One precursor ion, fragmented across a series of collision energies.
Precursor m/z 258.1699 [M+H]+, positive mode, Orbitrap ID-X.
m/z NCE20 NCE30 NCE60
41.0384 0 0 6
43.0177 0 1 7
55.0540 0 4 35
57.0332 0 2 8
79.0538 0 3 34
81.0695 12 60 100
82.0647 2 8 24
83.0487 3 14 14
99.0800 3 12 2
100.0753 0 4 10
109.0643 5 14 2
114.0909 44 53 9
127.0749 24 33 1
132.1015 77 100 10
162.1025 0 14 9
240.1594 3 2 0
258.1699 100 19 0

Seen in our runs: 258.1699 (C13H24NO4+) tops the low-energy scan, 81.0695 (C6H9+) tops the high-energy scan.
{"fragments": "132.1015 C6H14NO2+; 127.0749 C7H11O2+; 114.0909 C6H12NO+; 109.0643 C7H9O+; 99.0800 C6H11O+; 83.0487 C5H7O+; 82.0647 C5H8N+; 81.0695 C6H9+", "formula": "C13H23NO4", "smiles": "C1CCOCCC1C(=O)N1CC(OC)CC1CO"}
